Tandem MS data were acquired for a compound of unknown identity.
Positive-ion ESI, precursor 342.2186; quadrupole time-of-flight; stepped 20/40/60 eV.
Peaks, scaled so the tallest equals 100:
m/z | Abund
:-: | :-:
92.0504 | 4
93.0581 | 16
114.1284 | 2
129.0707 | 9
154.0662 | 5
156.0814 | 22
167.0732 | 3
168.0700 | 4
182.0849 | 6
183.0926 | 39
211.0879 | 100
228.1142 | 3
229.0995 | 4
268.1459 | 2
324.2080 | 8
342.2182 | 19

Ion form [M+H]+; neutral M computed as 342.2186 - 1.0073 = 341.2113.
Considering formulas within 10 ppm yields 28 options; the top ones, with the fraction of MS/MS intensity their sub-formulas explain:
C12H29ClFN7O +2.1 ppm, 62%
C11H29FN7O2P +2.6 ppm, 83%
C20H27N3O2 +2.9 ppm, 100%
C10H25F2N9O2 +4.1 ppm, 88%
C20H27N3O2 was retained as the molecular formula: +2.9 ppm, RDBE 9, best fragment agreement.
How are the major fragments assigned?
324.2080 C20H26N3O+, loss of water (H2O)
211.0879 C13H11N2O+, loss of C7H17NO
183.0926 C12H11N2+, loss of C8H17NO2
156.0814 C11H10N+, loss of C9H18N2O2
93.0581 C6H7N+, loss of C14H21N2O2
Output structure CCC(NC(=O)c1cccc(NCc2ccccn2)c1)C(O)C(C)C, formula C20H27N3O2.
